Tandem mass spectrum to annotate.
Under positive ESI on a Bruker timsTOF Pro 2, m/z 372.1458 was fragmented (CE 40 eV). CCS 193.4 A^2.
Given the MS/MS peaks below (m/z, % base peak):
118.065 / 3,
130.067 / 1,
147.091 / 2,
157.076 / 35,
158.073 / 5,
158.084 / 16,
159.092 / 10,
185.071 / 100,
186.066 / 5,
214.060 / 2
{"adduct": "[M+H]+", "neutral_mass": "371.1382", "precursor_ion": "C21H18N5O2+", "fragments": "186.066 C10H8N3O+; 185.071 C11H9N2O+; 159.092 C10H11N2+; 158.084 C10H10N2+; 158.073 C9H8N3+; 157.076 C10H9N2+", "formula": "C21H17N5O2", "rdbe": "16", "groups": "amide; benzene ring", "smiles": "c1(C(=O)Nc2ccc(Oc3cnccn3)cc2)ccc2nc(C)c(C)nc2c1", "name": "2,3-dimethyl-N-[4-(pyrazin-2-yloxy)phenyl]quinoxaline-6-carboxamide"}
